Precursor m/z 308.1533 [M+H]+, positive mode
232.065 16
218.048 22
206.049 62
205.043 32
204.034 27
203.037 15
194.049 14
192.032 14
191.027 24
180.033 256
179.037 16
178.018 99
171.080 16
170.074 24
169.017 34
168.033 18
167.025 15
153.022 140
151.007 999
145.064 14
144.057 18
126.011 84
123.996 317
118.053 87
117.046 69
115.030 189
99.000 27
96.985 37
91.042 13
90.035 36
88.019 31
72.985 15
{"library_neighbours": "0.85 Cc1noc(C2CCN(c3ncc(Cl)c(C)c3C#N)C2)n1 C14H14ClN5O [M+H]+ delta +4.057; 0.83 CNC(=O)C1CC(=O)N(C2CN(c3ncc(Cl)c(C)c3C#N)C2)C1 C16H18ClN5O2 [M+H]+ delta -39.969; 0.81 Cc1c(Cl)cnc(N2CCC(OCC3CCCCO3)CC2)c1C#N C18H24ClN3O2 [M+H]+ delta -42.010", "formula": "C16H22ClN3O", "smiles": "Cc1c(Cl)cnc(N2CCC(C(C)(C)C)C(O)C2)c1C#N", "name": "2-(4-tert-butyl-3-hydroxypiperidin-1-yl)-5-chloro-4-methylpyridine-3-carbonitrile", "instrument": "Bruker timsTOF Pro 2", "collision_energy": "60 eV", "ccs": "172.8"}
